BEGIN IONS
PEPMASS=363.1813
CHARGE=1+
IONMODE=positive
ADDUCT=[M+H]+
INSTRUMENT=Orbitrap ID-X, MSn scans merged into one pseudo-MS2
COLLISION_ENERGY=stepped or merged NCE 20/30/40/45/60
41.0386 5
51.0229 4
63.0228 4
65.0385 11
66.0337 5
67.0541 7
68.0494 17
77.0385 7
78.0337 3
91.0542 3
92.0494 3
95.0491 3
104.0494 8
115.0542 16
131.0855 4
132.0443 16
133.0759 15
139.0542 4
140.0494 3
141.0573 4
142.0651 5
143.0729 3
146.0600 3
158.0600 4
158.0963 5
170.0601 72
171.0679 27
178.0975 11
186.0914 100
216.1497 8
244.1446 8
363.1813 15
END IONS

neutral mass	362.1743
formula	C21H22N4O2
fragments	186.0914 C12H12NO+; 178.0975 C9H12N3O+; 171.0679 C11H9NO+; 170.0601 C11H8NO+; 133.0759 C8H9N2+; 132.0443 C8H6NO+; 68.0494 C4H6N+; 65.0385 C5H5+
smiles	n1c(C2CCCN(C(=O)c3cc(C)nc(C4CC4)n3)C2)oc2ccccc12
